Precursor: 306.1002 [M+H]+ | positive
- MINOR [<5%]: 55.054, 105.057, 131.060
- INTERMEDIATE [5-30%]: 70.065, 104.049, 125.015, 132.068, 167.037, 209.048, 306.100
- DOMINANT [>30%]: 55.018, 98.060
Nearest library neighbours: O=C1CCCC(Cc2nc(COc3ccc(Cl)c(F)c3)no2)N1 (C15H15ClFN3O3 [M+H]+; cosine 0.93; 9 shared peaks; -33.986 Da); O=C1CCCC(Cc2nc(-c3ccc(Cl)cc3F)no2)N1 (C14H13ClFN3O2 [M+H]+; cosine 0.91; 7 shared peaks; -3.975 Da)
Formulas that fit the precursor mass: C10H21F2NO3S2 (-0.6 ppm), C15H16ClN3O2 (-0.6 ppm), C12H19NO6S (-1.3 ppm), C7H20ClN5O4S (+1.5 ppm), C10H16ClF4N3O (+3.7 ppm); 21 CHNOPSFCl formulas within 5 ppm
Formula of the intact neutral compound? C15H16ClN3O2
Which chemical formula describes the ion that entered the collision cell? C15H17ClN3O2+
Main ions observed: 132.068 C8H8N2+; 98.060 C5H8NO+; 55.018 C3H3O+
SMILES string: O=C1CCCC(Cc2nc(Cc3cccc(Cl)c3)no2)N1
Instrument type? Orbitrap ID-X, MSn scans merged into one pseudo-MS2
Collision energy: merged NCE 20/30/40/60
